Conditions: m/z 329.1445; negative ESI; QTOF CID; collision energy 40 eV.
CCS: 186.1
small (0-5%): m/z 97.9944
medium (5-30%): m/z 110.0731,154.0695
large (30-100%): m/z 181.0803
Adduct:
[M-H]-
Formula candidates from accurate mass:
C17H22N4OS (+1.0 ppm), C12H26O10 (-2.5 ppm), C15H27N2O2PS (-4.0 ppm); 47 CHNOPSFCl formulas within 10 ppm
Neutral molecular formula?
C17H22N4OS
Determine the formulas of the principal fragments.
181.0803 C9H13N2S-; 154.0695 C8H12NS-; 97.9944 C3H2N2S-
Substance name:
3-{4H,5H,6H,7H,8H,9H-cycloocta[d][1,3]thiazol-2-yl}-1-[2-(pyridin-2-yl)ethyl]urea
Write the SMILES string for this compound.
O=C(NCCc1ccccn1)Nc1nc2c(s1)CCCCCC2
